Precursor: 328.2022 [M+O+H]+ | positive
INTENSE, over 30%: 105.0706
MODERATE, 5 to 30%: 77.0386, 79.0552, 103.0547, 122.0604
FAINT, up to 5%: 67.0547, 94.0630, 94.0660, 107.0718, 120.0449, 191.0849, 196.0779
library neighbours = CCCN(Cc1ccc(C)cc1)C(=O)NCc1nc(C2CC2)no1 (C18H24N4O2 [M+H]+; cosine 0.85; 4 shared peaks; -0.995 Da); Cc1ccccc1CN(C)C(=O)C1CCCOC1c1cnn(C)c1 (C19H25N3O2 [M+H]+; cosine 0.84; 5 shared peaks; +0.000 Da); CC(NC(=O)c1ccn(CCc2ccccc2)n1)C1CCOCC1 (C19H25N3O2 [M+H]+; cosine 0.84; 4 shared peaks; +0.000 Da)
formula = C19H25N3O
diagnostic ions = 77.0386 = phenyl
groups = amide, tertiary amine, benzene ring, pyrrolidine
name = 2,5-dimethyl-N-{1-[(4-methylphenyl)methyl]pyrrolidin-3-yl}-1H-pyrrole-3-carboxamide
smiles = Cc1ccc(CN2CCC(NC(=O)c3cc(C)[nH]c3C)C2)cc1
instrument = Bruker timsTOF Pro 2
collision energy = 60 eV
ccs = 185.3
